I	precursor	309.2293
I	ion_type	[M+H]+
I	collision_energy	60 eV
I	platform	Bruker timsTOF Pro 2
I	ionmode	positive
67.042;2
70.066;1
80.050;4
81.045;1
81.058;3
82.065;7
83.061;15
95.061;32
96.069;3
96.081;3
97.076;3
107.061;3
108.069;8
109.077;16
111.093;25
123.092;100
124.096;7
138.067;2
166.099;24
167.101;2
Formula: C16H28N4O2
Smiles: CCc1nn(C)cc1CNC(=O)NC1CC(C)(C)OC1(C)C
